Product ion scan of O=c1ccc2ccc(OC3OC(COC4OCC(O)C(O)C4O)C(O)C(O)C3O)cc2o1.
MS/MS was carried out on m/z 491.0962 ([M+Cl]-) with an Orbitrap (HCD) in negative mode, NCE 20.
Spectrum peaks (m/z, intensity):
- MAJOR, > 30 %: 161.0243
- MODERATE, 5–30 %: 209.0815, 491.0962
- MINOR, ≤ 5 %: 281.1384
